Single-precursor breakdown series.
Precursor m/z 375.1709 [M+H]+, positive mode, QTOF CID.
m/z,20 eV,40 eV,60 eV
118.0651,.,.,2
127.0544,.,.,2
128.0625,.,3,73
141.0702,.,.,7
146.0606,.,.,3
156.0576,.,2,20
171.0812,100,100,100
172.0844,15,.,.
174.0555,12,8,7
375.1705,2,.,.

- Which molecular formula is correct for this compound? C23H22N2O3
- Predicted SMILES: COc1ccc2cc(CN(C)C(=O)c3ccc4c(c3)CCC(=O)N4)ccc2c1
